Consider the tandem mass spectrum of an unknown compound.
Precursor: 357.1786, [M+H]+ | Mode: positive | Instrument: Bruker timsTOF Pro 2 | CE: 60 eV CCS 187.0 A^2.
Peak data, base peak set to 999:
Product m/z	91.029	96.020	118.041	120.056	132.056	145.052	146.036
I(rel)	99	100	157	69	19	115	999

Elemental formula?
C16H20N8O2
SMILES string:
CC(C)C(CCNC(=O)c1c[nH]nn1)NC(=O)c1cnc2cccnn12
